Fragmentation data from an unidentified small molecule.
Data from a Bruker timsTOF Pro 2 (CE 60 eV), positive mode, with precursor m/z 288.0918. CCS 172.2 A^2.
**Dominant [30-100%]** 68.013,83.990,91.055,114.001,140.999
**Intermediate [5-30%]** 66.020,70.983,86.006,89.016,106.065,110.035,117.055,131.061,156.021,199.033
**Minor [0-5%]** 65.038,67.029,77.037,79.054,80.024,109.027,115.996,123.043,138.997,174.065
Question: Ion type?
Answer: [M+H]+
Question: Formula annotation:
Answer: C13H13N5OS
Question: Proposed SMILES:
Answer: c1cc(C)ccc1-c1noc(-c2c(SC)n[nH]c2N)n1
